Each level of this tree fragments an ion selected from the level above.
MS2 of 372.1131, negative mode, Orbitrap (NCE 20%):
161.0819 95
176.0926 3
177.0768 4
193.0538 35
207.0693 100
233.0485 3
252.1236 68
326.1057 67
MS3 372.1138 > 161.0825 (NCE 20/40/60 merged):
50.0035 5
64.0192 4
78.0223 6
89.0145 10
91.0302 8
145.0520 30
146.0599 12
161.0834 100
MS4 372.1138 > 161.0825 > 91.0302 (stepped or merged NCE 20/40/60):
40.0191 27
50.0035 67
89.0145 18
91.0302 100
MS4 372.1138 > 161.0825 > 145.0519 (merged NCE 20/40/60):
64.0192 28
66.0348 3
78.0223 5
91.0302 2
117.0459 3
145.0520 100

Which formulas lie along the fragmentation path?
C17H18N5O3S- -(C9H9NO3S)-> C8H9N4- -(CH4)-> C7H5N4-
Q: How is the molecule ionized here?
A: [M+HCOO]-
Q: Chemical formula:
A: C16H17N5OS
Q: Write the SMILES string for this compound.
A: CC(C)c1nnc2ccc(SCC(=O)Nc3ccccc3)nn12
